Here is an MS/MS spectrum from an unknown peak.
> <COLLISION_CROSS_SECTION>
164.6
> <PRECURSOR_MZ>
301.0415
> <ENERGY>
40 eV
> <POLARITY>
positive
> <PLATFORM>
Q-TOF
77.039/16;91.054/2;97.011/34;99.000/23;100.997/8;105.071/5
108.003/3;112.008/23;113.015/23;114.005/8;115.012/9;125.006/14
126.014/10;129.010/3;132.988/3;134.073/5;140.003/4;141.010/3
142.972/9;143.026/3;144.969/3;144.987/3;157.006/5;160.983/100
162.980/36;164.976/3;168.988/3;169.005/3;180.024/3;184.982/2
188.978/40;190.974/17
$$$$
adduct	[M+H]+
formula	C12H13ClN2O3S
smiles	CCOc1cc(C)c(Cl)cc1S(=O)(=O)n1ccnc1
